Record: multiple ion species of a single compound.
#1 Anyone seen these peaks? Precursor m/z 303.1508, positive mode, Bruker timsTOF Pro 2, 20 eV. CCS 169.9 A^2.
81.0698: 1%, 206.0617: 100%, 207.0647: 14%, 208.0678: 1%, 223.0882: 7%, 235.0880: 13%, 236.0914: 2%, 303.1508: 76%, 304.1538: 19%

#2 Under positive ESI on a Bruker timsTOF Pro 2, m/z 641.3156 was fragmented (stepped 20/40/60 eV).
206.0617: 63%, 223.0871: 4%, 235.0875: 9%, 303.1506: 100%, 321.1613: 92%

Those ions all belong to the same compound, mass 320.1541 from 303.1508 as [M+H-H2O]+; 320.1542 from 641.3156 as [2M+H]+.
{"formula": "C17H21FN2O3", "fragments": "from the [M+H-H2O]+ precursor, 235.0880 C12H12FN2O2+; 223.0882 C11H12FN2O2+; 206.0617 C11H9FNO2+", "smiles": "CC1(O)CCN(C(=O)c2cc(N3CCCC3=O)ccc2F)CC1"}
